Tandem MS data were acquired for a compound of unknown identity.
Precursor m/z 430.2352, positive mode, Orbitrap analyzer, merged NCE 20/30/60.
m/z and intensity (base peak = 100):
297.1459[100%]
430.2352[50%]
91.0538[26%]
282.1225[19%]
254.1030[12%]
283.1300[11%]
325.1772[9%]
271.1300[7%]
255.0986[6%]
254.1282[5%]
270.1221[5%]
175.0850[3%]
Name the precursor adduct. [M+H]+
Give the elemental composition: C24H27N7O
Putative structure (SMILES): COc1ccc(Nc2nc(N3CCN(Cc4ccccc4)CC3)nc3c2cnn3C)cc1
